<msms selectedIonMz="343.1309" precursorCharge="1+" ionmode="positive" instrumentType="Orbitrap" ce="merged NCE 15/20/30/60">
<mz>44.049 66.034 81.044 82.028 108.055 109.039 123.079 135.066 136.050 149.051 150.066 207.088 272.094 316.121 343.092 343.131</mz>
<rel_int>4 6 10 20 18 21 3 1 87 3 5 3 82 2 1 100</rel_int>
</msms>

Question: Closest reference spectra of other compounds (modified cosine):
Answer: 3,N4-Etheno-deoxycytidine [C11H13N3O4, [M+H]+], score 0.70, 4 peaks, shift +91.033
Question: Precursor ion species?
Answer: [M+H]+
Question: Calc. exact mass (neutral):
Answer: 342.1241
Question: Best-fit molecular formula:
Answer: C16H15FN6O2
Question: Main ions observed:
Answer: 272.094 C13H11FN5O+, 150.066 C7H8N3O+, 108.055 C5H6N3+, 82.028 C4H4NO+, 81.044 C4H5N2+
Question: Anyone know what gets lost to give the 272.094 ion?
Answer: C3H5NO
Question: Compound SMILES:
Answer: CNC(=O)CN(C)c1ncncc1-c1nc(-c2ccccc2F)no1
